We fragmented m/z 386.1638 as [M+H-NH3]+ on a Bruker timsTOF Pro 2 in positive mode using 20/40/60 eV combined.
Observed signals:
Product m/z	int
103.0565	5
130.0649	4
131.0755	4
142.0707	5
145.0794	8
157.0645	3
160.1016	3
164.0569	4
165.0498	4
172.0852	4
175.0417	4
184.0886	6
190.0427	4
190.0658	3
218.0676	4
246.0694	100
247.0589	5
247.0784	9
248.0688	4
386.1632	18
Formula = C19H26N6O2S
Smiles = CCc1ccccc1-n1cnnc1SCC(=O)N1CCCC(CNC(N)=O)C1
Name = {[1-(2-{[4-(2-ethylphenyl)-4H-1,2,4-triazol-3-yl]sulfanyl}acetyl)piperidin-3-yl]methyl}urea
